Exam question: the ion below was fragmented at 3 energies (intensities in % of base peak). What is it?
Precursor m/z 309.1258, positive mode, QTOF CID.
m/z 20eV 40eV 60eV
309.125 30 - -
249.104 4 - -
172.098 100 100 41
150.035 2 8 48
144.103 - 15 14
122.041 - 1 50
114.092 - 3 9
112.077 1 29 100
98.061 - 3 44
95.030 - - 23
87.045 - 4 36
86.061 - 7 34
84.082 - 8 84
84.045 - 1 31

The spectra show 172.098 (C8H14NO3+) as the strongest signal at low energy, with 112.077 (C6H10NO+) taking its place at high energy.
- Which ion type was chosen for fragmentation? [M+H]+
- Assigned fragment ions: 172.098 C8H14NO3+; 150.035 C8H5FNO+; 144.103 C7H14NO2+; 122.041 C7H5FN+; 112.077 C6H10NO+; 98.061 C5H8NO+; 87.045 C4H7O2+; 86.061 C4H8NO+
- What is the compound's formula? C15H17FN2O4
- Suggested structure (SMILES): COC(=O)C1CN(Cc2nc3ccc(F)cc3o2)CC(C)O1
